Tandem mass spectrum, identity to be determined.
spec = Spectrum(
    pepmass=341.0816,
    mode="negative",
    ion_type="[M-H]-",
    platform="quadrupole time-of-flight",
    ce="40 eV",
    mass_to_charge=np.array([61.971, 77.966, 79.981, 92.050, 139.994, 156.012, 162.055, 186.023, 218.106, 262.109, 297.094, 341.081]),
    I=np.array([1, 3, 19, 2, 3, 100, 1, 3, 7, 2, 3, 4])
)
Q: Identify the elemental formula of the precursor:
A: C14H17N2O6S-
Q: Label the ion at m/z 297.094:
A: C13H17N2O4S-
Q: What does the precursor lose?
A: CO2 (carbon dioxide) to 297.094
Q: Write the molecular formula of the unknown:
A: C14H18N2O6S
Q: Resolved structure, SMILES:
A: N1(C(=O)c2cc(S(N)(=O)=O)ccc2OC)CCC(C)(C(=O)O)C1
